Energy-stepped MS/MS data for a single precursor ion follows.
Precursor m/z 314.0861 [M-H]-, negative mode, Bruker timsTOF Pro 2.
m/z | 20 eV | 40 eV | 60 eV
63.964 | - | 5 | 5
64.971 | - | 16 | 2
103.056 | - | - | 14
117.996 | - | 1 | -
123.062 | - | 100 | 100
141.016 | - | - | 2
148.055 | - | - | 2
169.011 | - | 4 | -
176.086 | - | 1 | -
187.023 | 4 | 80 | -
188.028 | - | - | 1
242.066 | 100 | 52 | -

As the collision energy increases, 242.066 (C11H13FNO2S-) gives way to 123.062 (C8H8F-) as the dominant ion.
fragments	242.066 C11H13FNO2S-, 187.023 C8H8FO2S-, 123.062 C8H8F-, 103.056 C8H7-, 64.971 HO2S-
formula	C14H18FNO4S
smiles	Cc1cc(F)cc(C)c1S(=O)(=O)N(CCC(=O)O)C1CC1
name	3-(N-cyclopropyl-4-fluoro-2,6-dimethylbenzenesulfonamido)propanoic acid
